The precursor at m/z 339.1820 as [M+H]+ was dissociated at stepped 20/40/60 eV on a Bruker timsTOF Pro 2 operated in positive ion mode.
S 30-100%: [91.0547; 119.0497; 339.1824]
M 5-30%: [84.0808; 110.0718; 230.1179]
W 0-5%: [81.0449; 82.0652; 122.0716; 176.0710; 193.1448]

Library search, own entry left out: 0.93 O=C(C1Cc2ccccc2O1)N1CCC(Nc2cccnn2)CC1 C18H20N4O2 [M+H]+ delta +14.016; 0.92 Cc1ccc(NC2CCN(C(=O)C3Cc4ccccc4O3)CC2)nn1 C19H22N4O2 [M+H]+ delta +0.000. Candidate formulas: C19H22N4O2 (+1.3 ppm), C16H26ClF3N2 (+3.1 ppm), C14H22F4N4O (+5.2 ppm), C16H26N4O2S (-8.6 ppm); 39 CHNOPSFCl formulas within 10 ppm. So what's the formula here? C19H22N4O2. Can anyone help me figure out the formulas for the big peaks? 230.1179 C14H16NO2+; 119.0497 C8H7O+; 110.0718 C5H8N3+; 91.0547 C7H7+; 84.0808 C5H10N+. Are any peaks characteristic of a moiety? 91.0547 = benzyl/tropylium; 84.0808 = tetrahydropyridinium (piperidine type). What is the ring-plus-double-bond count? 11. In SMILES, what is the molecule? c12ccccc1OC(C(=O)N1CCC(N(C)c3cccnn3)CC1)C2. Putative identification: N-[1-(2,3-dihydro-1-benzofuran-2-carbonyl)piperidin-4-yl]-N-methylpyridazin-3-amine.
